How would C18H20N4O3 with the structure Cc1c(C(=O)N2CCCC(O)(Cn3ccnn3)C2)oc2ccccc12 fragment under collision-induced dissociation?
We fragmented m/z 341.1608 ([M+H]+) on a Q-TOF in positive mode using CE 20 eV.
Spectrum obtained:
341.1622	335	C18H21N4O3+
323.1496	24	C18H19N4O2+
313.1546	44
272.1283	75	C16H18NO3+
254.1177	225	C16H16NO2+
242.1176	156	C15H16NO2+
209.1039	67	C9H13N4O2+
165.1139	25	C8H13N4+
159.0446	999	C10H7O2+
96.0815	52	C6H10N+
CCS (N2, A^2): 180.4
